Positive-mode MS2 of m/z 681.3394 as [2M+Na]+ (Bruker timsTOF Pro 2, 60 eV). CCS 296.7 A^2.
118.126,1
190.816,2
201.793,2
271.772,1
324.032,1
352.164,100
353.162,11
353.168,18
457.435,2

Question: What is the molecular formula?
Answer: C18H23N3O3
Question: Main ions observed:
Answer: 352.164 C18H23N3NaO3+
